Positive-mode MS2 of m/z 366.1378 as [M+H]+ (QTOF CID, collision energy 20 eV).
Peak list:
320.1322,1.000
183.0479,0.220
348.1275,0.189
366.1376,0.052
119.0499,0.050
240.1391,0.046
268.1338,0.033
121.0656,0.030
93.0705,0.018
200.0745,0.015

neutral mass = 365.1297
precursor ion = C18H24NO5S+
fragments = 348.1275 C18H22NO4S+, 320.1322 C17H22NO3S+, 183.0479 C9H11O2S+
neutral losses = H2O (water) to 348.1275; CH2O2 (formic acid (or H2O + CO)) to 320.1322
formula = C18H23NO5S
rdbe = 8
groups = carboxylic acid; amide; sulfone; benzene ring
smiles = CS(=O)(=O)Cc1ccccc1CNC(=O)C1(C(=O)O)CC2(CCC2)C1
